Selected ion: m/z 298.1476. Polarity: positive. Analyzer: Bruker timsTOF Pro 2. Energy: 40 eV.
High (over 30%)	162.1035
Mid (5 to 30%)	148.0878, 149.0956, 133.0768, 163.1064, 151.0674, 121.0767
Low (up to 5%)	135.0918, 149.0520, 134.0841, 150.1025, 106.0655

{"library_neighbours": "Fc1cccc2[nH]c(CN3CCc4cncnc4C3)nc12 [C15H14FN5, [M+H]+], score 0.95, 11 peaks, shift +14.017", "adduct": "[M+H]+", "formula": "C16H16FN5", "groups": "tertiary amine, benzene ring, imidazole, pyrimidine, aryl fluoride", "smiles": "Cc1ncc2c(n1)CN(Cc1nc3c(F)cccc3[nH]1)CC2"}
